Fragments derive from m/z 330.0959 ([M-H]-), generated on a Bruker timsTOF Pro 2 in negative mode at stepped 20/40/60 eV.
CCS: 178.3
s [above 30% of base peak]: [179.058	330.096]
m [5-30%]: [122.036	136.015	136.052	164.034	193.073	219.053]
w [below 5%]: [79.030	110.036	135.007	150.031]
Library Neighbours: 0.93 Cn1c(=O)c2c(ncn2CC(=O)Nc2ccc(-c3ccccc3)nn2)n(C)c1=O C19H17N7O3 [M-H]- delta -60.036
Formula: C13H13N7O4
Smiles: Cn1c(=O)c2c(ncn2CC(=O)Nc2ccc(O)nn2)n(C)c1=O
Name: 2-(1,3-dimethyl-2,6-dioxo-2,3,6,7-tetrahydro-1H-purin-7-yl)-N-(6-hydroxypyridazin-3-yl)acetamide
